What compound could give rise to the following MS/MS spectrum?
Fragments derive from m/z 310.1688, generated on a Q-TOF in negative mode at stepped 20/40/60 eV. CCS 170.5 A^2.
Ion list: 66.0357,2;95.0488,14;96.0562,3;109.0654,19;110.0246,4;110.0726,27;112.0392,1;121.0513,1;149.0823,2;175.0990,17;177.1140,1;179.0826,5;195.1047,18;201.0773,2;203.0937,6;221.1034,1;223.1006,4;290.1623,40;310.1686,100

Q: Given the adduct [M-H]-, what is the neutral mass? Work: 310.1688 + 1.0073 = 311.1761 Da.
10 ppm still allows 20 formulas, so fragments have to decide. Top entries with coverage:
C14H22FN5O2 +1.0 ppm, 99%
C9H23ClFN9 +3.8 ppm, 76%
C12H27FN3O3P -4.3 ppm, 79%
C17H21N5O +4.7 ppm, 75%
C13H26FNO6 +5.3 ppm, 74%
Under C14H22FN5O2, m/z 121.0513 reads as C5H5N4-; under C12H27FN3O3P it has no valid formula.
Highest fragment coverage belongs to C14H22FN5O2, which deviates by +1.0 ppm and has RDBE 6.
What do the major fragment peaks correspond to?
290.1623 C14H20N5O2-, loss of hydrogen fluoride (FH)
203.0937 C10H11N4O-, loss of C4H10FNO
195.1047 C9H12FN4-, loss of C5H9NO2
175.0990 C9H11N4-, loss of C5H10FNO2
110.0726 C5H8N3-, loss of C9H13FN2O2
109.0654 C7H9O-, loss of C7H12FN5O
95.0488 C6H7O-, loss of C8H14FN5O
Annotated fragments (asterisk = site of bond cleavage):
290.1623 *C1CC(C(=O)N2CCOCC2)N(Cc2n[nH]c(CC)n2)C1
203.0937 *C(=O)C1CC(*)CN1Cc1n[nH]c(CC)n1
195.1047 *C1CC(F)CN1Cc1n[nH]c(CC)n1
175.0990 *C1CC(*)N(Cc2n[nH]c(CC)n2)C1
Everything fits CCc1nc(CN2CC(F)CC2C(=O)N2CCOCC2)n[nH]1, a C14H22FN5O2 molecule.
